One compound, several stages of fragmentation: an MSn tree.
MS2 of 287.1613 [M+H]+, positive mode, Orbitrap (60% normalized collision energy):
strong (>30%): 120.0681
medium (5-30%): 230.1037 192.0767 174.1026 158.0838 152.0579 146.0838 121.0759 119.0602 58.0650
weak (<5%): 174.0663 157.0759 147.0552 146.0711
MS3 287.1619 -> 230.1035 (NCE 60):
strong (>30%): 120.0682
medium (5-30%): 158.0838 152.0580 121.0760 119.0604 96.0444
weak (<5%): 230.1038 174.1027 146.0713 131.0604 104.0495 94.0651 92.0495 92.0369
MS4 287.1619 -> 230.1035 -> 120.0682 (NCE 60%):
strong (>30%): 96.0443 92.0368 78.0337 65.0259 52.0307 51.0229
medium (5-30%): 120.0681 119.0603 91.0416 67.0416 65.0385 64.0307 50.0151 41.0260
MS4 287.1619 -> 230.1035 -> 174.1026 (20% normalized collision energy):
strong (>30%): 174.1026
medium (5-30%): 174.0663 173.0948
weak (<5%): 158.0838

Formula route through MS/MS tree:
C14H19N6O+ -(C3H7N)-> C11H12N5O+ -(C4H4N3O)-> C7H8N2+
C14H19N6O+ -(C3H7N)-> C11H12N5O+ -(CN2O)-> C10H12N3+
formula: C14H18N6O
smiles: CN1CCN(c2cc(C(=O)Nc3cn[nH]c3)ccn2)CC1
